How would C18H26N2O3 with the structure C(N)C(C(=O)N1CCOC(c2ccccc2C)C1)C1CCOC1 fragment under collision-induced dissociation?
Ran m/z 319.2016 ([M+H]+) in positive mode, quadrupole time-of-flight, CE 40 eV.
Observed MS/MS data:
{"mz_array": [69.034, 105.070, 113.060, 117.070, 131.086, 133.089, 134.096, 142.086, 143.086, 160.112, 178.123, 290.177], "intensity_array": [0.12, 0.12, 0.15, 0.14, 0.09, 0.14, 0.10, 0.14, 0.11, 0.11, 1.00, 0.10]}
Ion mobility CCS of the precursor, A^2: 181.6
